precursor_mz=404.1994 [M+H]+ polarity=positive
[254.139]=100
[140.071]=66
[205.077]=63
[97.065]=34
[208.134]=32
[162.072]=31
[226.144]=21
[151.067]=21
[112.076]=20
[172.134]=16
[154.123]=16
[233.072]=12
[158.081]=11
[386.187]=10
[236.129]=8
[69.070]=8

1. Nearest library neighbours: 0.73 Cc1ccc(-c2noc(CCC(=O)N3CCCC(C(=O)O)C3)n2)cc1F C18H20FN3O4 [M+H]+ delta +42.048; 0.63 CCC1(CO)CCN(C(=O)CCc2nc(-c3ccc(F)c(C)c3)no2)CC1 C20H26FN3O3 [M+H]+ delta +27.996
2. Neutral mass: 403.1907
3. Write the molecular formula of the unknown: C21H26FN3O4
4. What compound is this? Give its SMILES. Cc1cc(-c2noc(CCC(=O)N3CC(C)OC4(CCOCC4)C3)n2)ccc1F
5. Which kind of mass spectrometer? Bruker timsTOF Pro 2
6. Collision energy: 40 eV
7. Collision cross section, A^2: 202.6
